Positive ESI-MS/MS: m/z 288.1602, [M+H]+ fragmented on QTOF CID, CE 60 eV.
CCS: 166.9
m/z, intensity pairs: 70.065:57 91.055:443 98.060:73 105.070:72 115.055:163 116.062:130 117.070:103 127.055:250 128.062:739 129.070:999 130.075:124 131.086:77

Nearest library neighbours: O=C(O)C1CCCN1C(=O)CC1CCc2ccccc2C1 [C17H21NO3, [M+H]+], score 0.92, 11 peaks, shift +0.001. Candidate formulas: C17H21NO3 (+2.7 ppm), C7H22FN7O2S (-3.7 ppm), C12H21F4NO2 (+7.2 ppm); 17 CHNOPSFCl formulas within 10 ppm. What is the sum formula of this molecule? C17H21NO3. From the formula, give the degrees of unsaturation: 8. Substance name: 1-[2-(1,2,3,4-tetrahydronaphthalen-2-yl)acetyl]pyrrolidine-3-carboxylic acid. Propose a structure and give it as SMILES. O=C(O)C1CCN(C(=O)CC2CCc3ccccc3C2)C1.
